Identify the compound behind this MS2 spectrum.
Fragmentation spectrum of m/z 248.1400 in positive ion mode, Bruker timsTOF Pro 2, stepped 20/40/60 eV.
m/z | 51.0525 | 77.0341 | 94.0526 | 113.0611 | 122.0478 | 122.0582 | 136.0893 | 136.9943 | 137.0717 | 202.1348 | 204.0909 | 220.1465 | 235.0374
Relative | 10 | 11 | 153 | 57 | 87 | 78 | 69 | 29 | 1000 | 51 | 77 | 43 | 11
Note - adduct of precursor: [M+H-H2O]+
Precursor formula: C13H18N3O2+
Formula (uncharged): C13H19N3O3
Deduced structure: CC(C)c1cc(C(=O)NCC2(C(=O)O)CCC2)n[nH]1
Any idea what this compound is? 1-({[5-(propan-2-yl)-1H-pyrazol-3-yl]formamido}methyl)cyclobutane-1-carboxylic acid
